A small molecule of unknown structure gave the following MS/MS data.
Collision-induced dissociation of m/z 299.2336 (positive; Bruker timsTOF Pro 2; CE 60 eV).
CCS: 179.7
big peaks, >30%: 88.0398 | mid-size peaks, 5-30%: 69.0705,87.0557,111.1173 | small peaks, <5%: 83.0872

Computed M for [M+H]+: 299.2336 - 1.0073 = 298.2263
10 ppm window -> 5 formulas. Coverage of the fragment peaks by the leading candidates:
C16H30N2O3 +2.3 ppm, 100%
C14H27FN6 -6.0 ppm, 30%
C16H30F4 -6.8 ppm, 0%
C9H27FN8O2 +7.5 ppm, 0%
m/z 88.0398 unexplained by C14H27FN6; explained by C16H30N2O3 as C3H6NO2+.
Fragment-based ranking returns C16H30N2O3; error = +2.3 ppm, RDBE = 3.
Fragment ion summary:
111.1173 C8H15+, loss of C8H16N2O3
88.0398 C3H6NO2+, loss of C13H25NO
87.0557 C3H7N2O+, loss of C13H24O2
69.0705 C5H9+, loss of C11H22N2O3
For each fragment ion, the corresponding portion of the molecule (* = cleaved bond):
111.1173 *C1CCCC(C)C1C
88.0398 *CN(*)CC(=O)O
Formula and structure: C16H30N2O3; CCC(C)N(CC(=O)O)CC(=O)NC1CCCC(C)C1C
